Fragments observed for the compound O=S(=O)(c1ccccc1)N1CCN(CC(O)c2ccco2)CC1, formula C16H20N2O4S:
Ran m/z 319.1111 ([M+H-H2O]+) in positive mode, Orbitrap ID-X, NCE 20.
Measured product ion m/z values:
TALL (above 30% of base peak):
178.1099 [C10H14N2O+] 319.1109 [C16H19N2O3S+]
MEDIUM (5-30%):
162.9736 180.9841
SHORT (below 5%):
177.1023 [C10H13N2O+] 198.9944
